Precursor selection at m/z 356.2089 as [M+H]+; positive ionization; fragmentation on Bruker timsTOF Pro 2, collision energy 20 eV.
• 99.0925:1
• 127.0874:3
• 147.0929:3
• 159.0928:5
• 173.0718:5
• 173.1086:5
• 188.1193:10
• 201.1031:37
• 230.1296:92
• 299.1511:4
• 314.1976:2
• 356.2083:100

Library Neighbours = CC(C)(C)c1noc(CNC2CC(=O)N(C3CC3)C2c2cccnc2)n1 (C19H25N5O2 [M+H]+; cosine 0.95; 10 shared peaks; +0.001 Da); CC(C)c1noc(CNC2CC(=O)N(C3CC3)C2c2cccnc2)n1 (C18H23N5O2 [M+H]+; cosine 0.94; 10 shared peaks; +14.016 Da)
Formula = C19H25N5O2
Fragments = 299.1511 C16H19N4O2+; 230.1296 C13H16N3O+; 201.1031 C12H13N2O+; 188.1193 C11H14N3+; 173.1086 C11H13N2+; 173.0718 C10H9N2O+; 159.0928 C10H11N2+; 147.0929 C9H11N2+
Rdbe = 10
Smiles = C(C)(C)Cc1noc(CNC2CC(=O)N(C3CC3)C2c2cccnc2)n1
